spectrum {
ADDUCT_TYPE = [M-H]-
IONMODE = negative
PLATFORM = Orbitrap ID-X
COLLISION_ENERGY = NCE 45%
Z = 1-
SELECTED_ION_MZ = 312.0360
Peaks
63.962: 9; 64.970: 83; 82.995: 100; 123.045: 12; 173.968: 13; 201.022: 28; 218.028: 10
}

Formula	C13H15NO4S2
Smiles	COc1ccc(S(=O)(=O)NCc2cccs2)cc1OC
